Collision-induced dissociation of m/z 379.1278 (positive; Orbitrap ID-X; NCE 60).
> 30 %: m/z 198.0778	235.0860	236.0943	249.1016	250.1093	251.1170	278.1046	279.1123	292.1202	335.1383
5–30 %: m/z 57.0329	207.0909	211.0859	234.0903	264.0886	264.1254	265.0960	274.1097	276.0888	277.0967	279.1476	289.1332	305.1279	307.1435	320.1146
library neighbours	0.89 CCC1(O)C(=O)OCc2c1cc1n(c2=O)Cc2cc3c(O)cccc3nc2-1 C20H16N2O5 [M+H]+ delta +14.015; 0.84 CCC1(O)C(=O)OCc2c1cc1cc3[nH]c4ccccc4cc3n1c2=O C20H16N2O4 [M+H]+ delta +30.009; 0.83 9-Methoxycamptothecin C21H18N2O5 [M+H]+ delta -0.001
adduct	[M+H]+
candidate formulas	C15H19N6O4P (0.0 ppm), C21H18N2O5 (-2.8 ppm), C12H20FN6O5P (-3.1 ppm), C14H24ClN4O4P (-4.9 ppm); 73 CHNOPSFCl formulas within 5 ppm
formula	C21H18N2O5
fragments	335.1383 C20H19N2O3+; 279.1123 C17H15N2O2+; 278.1046 C17H14N2O2+; 251.1170 C16H15N2O+; 249.1016 C16H13N2O+
np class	Alkaloids / Tryptophan alkaloids
smiles	c12cc3cc(OC)ccc3nc1-c1cc3c(c(=O)n1C2)COC(=O)C3(O)CC
name	10-Methoxycamptothecin
